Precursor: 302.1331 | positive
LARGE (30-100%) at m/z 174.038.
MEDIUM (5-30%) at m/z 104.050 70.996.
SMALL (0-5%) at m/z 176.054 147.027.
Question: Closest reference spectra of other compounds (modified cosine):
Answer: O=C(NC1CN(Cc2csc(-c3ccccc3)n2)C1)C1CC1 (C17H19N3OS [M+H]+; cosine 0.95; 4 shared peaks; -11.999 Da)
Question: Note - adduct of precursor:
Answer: [M+H]+
Question: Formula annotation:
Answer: C16H19N3OS
Question: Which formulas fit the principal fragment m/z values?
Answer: 174.038 C10H8NS+
Question: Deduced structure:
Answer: CC(=O)N1CCN(Cc2csc(-c3ccccc3)n2)CC1
Question: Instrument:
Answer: Bruker timsTOF Pro 2
Question: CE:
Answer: 40 eV
Question: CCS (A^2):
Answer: 174.8
